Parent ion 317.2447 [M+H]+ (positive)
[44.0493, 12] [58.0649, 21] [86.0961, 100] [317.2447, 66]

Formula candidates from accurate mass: C17H28N6 (-0.4 ppm), C19H31F3 (-1.1 ppm), C16H32N2O4 (+3.8 ppm), C14H29FN6O (-4.0 ppm). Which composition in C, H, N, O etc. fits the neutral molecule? C17H28N6. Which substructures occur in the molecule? tertiary amine; pyrimidine. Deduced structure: CCCN(C)Cc1nc2nc(C)cc(N3CCCCCC3)n2n1. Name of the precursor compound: {[7-(AZEPAN-1-YL)-5-METHYL-[1,2,4]TRIAZOLO[1,5-A]PYRIMIDIN-2-YL]METHYL}(METHYL)PROPYLAMINE. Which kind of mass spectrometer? Orbitrap ID-X. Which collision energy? NCE 20/30/60 merged.
